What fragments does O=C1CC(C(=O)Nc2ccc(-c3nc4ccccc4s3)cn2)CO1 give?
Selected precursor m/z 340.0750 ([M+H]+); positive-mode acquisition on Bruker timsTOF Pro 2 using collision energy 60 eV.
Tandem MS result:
268.0537 = 4
254.0388 = 4
240.0592 = 11
230.0564 = 2
228.0597 = 25
213.0392 = 13
211.0332 = 100
210.0251 = 3
201.0484 = 5
186.0383 = 2
184.0218 = 8
174.0370 = 3
140.0500 = 10
109.0112 = 8
Collision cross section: 183.9
